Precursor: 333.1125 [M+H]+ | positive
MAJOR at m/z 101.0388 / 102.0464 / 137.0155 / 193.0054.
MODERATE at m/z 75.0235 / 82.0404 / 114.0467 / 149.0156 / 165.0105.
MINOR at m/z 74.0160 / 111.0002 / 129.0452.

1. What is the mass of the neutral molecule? 332.1040
2. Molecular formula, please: C16H17ClN4O2
3. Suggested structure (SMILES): Cc1c(C(=O)NCc2nncn2C(C)C)oc2ccc(Cl)cc12
4. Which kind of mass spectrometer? Bruker timsTOF Pro 2
5. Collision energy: 60 eV
